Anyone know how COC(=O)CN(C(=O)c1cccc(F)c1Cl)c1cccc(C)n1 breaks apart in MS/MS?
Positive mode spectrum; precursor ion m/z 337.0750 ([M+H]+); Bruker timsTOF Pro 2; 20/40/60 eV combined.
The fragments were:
108.9843 = 6, 128.9908 = 38, 156.9858 = 100, 228.0231 = 2, 277.0546 = 3, 305.0497 = 4, 337.0759 = 15
